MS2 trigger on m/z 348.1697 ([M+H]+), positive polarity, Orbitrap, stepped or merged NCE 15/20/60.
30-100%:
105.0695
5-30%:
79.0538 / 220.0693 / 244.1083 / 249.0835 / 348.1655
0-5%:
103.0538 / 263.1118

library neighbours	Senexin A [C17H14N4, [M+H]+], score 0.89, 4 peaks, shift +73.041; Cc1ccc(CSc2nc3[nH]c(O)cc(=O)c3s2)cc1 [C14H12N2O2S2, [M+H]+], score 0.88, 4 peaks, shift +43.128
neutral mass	347.1634
candidate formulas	C13H22F5N3O2 (-2.3 ppm), C21H21N3O2 (-2.7 ppm), C14H21N9S (-4.7 ppm); 25 CHNOPSFCl formulas within 5 ppm
formula	C21H21N3O2
fragments	244.1083 C13H14N3O2+, 105.0695 C8H9+, 79.0538 C6H7+
rdbe	13
smiles	Cc1ccc(Cn2nc(C(=O)NC(C)c3ccccc3)ccc2=O)cc1
